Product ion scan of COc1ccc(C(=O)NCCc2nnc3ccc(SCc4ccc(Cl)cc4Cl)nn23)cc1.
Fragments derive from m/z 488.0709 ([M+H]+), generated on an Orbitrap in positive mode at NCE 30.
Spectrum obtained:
data = {135.0442: (999, "C8H7O2+"), 158.9766: (27, "C7H5Cl2+"), 190.0726: (23, "C8H8N5O+"), 190.9486: (151, "C7H5Cl2S+"), 337.0084: 107}
